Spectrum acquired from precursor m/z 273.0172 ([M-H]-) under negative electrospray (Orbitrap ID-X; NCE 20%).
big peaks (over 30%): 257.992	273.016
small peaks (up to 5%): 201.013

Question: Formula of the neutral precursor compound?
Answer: C11H11ClO6
Question: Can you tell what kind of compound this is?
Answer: Benzenoids > Benzene and substituted derivatives > Benzoic acids and derivatives
Question: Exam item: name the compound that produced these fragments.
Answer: 5-chloro-4,6,8-trihydroxy-7-methoxy-3-methyl-3,4-dihydroisochromen-1-one
Question: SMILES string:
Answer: OC1c2c(Cl)c(O)c(OC)c(O)c2C(=O)OC1C
